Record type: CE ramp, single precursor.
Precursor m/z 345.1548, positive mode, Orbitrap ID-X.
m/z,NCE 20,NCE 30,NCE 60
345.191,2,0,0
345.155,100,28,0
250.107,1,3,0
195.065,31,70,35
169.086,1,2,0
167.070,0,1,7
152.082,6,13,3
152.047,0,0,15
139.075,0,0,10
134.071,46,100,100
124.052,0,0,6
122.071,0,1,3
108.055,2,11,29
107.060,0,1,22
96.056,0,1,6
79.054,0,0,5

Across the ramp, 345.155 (C17H21N4O4+) is the base peak at the low end and 134.071 (C7H8N3+) at the high end.
{"adduct": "[M+H]+", "fragments": "195.065 C10H11O4+; 152.047 C8H8O3+; 134.071 C7H8N3+; 108.055 C5H6N3+; 107.060 C6H7N2+", "formula": "C17H20N4O4", "smiles": "COc1cc(C(=O)NC2CN(c3cnccn3)C2)cc(OC)c1OC", "name": "3,4,5-trimethoxy-N-[1-(pyrazin-2-yl)azetidin-3-yl]benzamide"}
